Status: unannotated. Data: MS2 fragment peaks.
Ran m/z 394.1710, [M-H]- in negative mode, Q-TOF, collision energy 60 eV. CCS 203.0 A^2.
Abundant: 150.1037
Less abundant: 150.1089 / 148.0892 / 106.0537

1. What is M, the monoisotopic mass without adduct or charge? 395.1780
2. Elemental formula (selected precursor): C21H24N5OS-
3. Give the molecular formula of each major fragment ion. 150.1037 C8H12N3-; 148.0892 C8H10N3-; 106.0537 C6H6N2-
4. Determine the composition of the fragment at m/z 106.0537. C6H6N2-
5. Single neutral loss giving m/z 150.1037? C13H12N2OS
6. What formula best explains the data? C21H25N5OS
7. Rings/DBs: 12
8. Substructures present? urea; benzene ring; piperidine; pyrazole; thiazole
9. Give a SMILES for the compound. Cc1nc(-c2ccccc2)sc1C(C)NC(=O)N1CCC(c2ccn[nH]2)CC1
10. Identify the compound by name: N-[1-(4-methyl-2-phenyl-1,3-thiazol-5-yl)ethyl]-4-(1H-pyrazol-5-yl)piperidine-1-carboxamide
